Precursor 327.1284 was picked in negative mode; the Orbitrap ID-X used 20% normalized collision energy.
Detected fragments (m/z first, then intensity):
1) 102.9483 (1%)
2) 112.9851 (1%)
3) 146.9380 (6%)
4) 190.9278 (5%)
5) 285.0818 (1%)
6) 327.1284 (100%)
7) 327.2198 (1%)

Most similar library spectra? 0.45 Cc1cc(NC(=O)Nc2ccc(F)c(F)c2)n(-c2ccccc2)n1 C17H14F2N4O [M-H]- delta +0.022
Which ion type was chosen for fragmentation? [M-H]-
Neutral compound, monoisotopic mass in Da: 328.1358
Which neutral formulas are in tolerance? C17H20N4OS (-0.3 ppm), C15H22FN2O3P (+1.4 ppm), C19H21ClN2O (+4.4 ppm), C15H27Cl2FO2 (-4.7 ppm); 24 CHNOPSFCl formulas within 5 ppm
MolecularFormula: C17H20N4OS
Double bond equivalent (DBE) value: 10
